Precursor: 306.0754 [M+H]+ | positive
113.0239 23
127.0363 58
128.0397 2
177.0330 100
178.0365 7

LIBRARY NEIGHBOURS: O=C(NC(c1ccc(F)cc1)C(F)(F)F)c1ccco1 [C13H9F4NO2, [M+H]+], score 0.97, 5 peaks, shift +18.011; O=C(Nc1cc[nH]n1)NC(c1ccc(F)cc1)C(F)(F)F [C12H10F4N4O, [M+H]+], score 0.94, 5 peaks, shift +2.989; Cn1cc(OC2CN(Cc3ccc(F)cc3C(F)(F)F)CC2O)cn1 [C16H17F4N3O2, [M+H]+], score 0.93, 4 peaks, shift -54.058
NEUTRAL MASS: 305.0675
FORMULA: C13H11F4NO3
PRECURSOR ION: C13H12F4NO3+
FRAGMENTS: 113.0239 C5H5O3+
SMILES: C(NC(=O)C1CC1C(=O)O)(c1ccc(F)cc1)C(F)(F)F
INSTRUMENT: Bruker timsTOF Pro 2
COLLISION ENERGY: 40 eV
CCS: 165.0
